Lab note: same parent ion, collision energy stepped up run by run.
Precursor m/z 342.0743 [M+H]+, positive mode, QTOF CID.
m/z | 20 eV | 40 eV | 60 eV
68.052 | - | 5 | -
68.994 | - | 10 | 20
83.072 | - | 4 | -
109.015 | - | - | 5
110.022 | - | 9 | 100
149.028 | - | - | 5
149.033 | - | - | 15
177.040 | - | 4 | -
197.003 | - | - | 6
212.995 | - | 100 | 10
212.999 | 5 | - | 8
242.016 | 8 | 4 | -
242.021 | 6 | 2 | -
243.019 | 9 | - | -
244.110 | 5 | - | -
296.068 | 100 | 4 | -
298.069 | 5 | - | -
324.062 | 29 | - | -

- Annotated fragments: 324.062 C11H13F3N3O3S+, 296.068 C10H13F3N3O2S+, 212.995 C5H4F3N2O2S+, 149.033 C5H4F3N2+, 68.994 CF3+
- Which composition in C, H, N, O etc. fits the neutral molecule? C11H14F3N3O4S
- Please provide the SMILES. Cn1ncc(S(=O)(=O)N2CCCC(C(=O)O)C2)c1C(F)(F)F
